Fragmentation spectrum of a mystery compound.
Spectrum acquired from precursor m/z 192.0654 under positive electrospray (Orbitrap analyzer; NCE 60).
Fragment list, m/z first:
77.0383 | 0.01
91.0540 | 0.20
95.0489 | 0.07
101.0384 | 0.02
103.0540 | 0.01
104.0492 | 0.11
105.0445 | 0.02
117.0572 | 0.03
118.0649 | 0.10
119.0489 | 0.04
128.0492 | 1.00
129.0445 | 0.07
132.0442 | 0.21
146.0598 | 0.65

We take [M+H]+, so the intact neutral weighs 192.0654 - 1.0073 = 191.0581 Da.
Tolerance 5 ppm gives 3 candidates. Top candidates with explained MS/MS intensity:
C8H11F2NS +0.5 ppm, 8%
C10H9NO3 -0.6 ppm, 97%
C5H10ClN5O +3.9 ppm, 0%
No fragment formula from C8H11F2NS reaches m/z 128.0492, yet C10H9NO3 explains it as C9H6N+.
Fragment-based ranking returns C10H9NO3; error = -0.6 ppm, RDBE = 7.
Annotated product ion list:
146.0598 C9H8NO+, loss of formic acid (or H2O + CO) (CH2O2)
132.0442 C8H6NO+, loss of acetic acid (C2H4O2)
128.0492 C9H6N+, loss of CH4O3
119.0489 C8H7O+, loss of C2H3NO2
118.0649 C8H8N+, loss of C2H2O3
104.0492 C7H6N+, loss of C3H4O3
91.0540 C7H7+, loss of C3H3NO3; benzyl/tropylium
Interpreted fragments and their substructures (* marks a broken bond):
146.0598 *CC1C(=O)Nc2ccccc21
132.0442 *C1C(=O)Nc2ccccc21
Assigned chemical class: Organoheterocyclic compounds / Indoles and derivatives
Which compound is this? Oxindole-3-acetic acid, C10H9NO3, SMILES O=C(O)CC1C(=O)Nc2ccccc21.
